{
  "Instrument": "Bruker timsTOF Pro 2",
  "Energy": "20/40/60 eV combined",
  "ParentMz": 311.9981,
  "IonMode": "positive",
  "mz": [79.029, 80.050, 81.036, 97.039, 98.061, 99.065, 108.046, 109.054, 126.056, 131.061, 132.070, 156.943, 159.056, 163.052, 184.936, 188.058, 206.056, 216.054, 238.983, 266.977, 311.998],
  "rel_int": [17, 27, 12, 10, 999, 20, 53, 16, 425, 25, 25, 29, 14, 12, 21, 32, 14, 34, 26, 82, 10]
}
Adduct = [M+H]+
Formula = C11H10BrN3O3
Name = 1-[3-(5-bromofuran-2-yl)-1,2,4-oxadiazol-5-yl]cyclobutane-1-carboxamide
Smiles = NC(=O)C1(c2nc(-c3ccc(Br)o3)no2)CCC1
